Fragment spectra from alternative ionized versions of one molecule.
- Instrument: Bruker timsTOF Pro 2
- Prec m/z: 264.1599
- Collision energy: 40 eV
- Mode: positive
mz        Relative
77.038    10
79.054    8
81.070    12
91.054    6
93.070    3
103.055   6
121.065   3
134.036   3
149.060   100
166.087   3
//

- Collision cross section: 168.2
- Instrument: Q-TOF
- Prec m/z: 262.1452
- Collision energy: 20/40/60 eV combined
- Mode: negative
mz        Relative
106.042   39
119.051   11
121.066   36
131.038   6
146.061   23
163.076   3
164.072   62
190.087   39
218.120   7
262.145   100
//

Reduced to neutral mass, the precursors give 263.1526 from 264.1599 as [M+H]+, 263.1525 from 262.1452 as [M-H]-.
FORMULA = C15H21NO3
FRAGMENTS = from the [M-H]- precursor, 190.087 C11H12NO2-, 164.072 C9H10NO2-, 146.061 C9H8NO-, 121.066 C8H9O-, 106.042 C7H6O-
SMILES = CCc1ccc(C(=O)NC2CC(O)C2(C)C)c(O)c1
NAME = 4-ethyl-2-hydroxy-N-(3-hydroxy-2,2-dimethylcyclobutyl)benzamide
